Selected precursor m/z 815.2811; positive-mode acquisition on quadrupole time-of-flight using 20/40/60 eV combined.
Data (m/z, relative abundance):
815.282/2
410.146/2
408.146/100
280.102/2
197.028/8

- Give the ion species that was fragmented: [2M+H]+
- Chemical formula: C21H23F2NO3S
- Rings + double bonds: 10
